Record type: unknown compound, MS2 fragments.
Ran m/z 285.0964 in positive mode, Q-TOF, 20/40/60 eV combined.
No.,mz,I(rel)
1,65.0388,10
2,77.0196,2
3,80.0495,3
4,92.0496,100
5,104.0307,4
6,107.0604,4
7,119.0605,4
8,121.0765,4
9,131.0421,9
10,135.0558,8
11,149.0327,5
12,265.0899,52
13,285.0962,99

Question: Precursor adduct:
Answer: [M+H]+
Question: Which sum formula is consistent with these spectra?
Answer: C12H11F3N4O
Question: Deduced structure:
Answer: O=C(Cn1ccc(C(F)(F)F)n1)NCc1cccnc1
